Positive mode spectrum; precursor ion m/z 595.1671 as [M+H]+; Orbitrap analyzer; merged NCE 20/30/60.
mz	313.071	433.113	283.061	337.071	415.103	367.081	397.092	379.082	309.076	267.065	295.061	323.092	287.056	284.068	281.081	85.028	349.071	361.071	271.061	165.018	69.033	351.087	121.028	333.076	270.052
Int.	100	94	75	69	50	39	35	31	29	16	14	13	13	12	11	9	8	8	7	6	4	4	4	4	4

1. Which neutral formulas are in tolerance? C24H30F4N4O5S2 (+0.8 ppm), C19H34ClF2N6O7PS (-1.0 ppm), C27H30O15 (+2.3 ppm), C19H25F3N10O7S (+3.0 ppm), C23H30Cl2F2N6O6 (+4.4 ppm); 444 CHNOPSFCl formulas within 5 ppm
2. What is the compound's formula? C27H30O15
3. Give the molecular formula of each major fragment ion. 433.113 C21H21O10+; 415.103 C21H19O9+; 397.092 C21H17O8+; 379.082 C21H15O7+; 367.081 C20H15O7+; 337.071 C19H13O6+; 313.071 C17H13O6+; 283.061 C16H11O5+
4. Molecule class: Phenylpropanoids and polyketides > Flavonoids > Flavonoid glycosides
5. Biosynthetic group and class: Shikimates and Phenylpropanoids; Flavonoids
6. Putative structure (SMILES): C1(c2c(O)cc(O)c3c(=O)cc(-c4ccc(O)cc4)oc23)OC(CO)C(O)C(O)C1OC1OC(CO)C(O)C(O)C1O
7. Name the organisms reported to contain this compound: Cannabis sativa, Trollius ledebouri, Adonis aleppica
